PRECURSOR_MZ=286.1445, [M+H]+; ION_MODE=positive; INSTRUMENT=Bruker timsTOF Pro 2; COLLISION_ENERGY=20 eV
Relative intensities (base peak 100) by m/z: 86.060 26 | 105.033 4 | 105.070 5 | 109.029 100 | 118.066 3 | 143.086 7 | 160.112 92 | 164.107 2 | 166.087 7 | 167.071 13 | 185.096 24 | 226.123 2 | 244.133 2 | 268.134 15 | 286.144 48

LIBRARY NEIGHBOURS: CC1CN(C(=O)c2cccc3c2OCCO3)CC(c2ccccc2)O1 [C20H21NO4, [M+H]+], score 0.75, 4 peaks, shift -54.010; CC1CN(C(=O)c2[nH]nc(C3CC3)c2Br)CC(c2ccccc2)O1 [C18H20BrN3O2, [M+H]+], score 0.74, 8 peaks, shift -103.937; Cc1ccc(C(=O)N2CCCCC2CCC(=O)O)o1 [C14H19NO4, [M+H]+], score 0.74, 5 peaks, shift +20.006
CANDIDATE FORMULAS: C12H22F3NOS (-0.7 ppm), C17H19NO3 (+2.6 ppm), C9H23N3O5S (+4.8 ppm); 23 CHNOPSFCl formulas within 10 ppm
FORMULA: C17H19NO3
PRECURSOR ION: C17H20NO3+
FRAGMENTS: 160.112 C11H14N+; 109.029 C6H5O2+; 86.060 C4H8NO+
GROUPS: amide, benzene ring, morpholine, furan
SMILES: Cc1ccc(C(=O)N2CC(C)OC(c3ccccc3)C2)o1
